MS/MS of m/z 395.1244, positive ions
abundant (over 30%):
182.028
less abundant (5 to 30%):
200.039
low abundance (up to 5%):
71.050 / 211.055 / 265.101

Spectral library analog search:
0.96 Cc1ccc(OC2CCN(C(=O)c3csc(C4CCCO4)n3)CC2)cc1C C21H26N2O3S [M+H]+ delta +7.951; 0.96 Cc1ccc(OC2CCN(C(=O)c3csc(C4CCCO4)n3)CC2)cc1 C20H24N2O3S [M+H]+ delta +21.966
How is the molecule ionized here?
[M+H]+
Formulas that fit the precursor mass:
C19H20F2N2O3S (+2.2 ppm), C13H20ClF5N4O2 (-6.0 ppm), C11H19ClF4N6O3 (+7.1 ppm); 182 CHNOPSFCl formulas within 10 ppm
Chemical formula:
C19H20F2N2O3S
Which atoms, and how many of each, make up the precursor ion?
C19H21F2N2O3S+
Please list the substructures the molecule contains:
amide; benzene ring; piperidine; thiazole; aryl fluoride
What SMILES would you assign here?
O=C(c1csc(C2CCCO2)n1)N1CCC(Oc2ccc(F)cc2F)CC1
Record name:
4-(2,4-difluorophenoxy)-1-[2-(oxolan-2-yl)-1,3-thiazole-4-carbonyl]piperidine
Instrument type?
Bruker timsTOF Pro 2
CE:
40 eV
CCS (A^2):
193.4
